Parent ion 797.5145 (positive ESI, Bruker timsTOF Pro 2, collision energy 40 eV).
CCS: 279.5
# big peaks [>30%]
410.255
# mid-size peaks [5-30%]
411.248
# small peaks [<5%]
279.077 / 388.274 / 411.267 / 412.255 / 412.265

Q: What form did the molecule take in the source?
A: [2M+Na]+
Q: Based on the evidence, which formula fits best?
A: C21H33N5O2
Q: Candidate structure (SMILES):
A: Cc1n[nH]c(CC(=O)N2CCCC(C3CCN(C(=O)C4CCCCC4)C3)C2)n1
